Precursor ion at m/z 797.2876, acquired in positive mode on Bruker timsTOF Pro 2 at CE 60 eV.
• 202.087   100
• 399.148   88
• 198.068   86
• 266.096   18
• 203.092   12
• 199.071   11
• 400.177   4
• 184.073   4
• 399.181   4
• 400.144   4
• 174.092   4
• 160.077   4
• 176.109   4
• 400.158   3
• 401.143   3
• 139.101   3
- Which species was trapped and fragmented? [2M+H]+
- Theoretical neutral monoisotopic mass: 398.1397
- Identify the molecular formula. C22H23ClN2O3
- Write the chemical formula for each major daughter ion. 202.087 C12H12NO2+, 198.068 C10H13ClNO+, 174.092 C11H12NO+
- What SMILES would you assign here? O=C1Cc2cc(CCCC(=O)N3CCC(Oc4cccc(Cl)c4)C3)ccc2N1
